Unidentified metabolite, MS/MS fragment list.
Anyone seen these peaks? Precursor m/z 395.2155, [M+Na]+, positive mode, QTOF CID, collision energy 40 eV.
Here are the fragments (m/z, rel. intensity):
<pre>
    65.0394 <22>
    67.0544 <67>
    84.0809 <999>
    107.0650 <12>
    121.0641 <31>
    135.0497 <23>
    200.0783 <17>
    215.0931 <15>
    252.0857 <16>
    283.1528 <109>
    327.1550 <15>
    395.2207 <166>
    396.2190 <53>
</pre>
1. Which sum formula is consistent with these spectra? C19H28N6O2
2. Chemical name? 1-[1-(1-cyclopropylethyl)-1H-pyrazol-4-yl]-3-{1-[5-(propan-2-yl)-1,2,4-oxadiazol-3-yl]cyclopentyl}urea
3. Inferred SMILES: CC(C)c1nc(C2(NC(=O)Nc3cnn(C(C)C4CC4)c3)CCCC2)no1
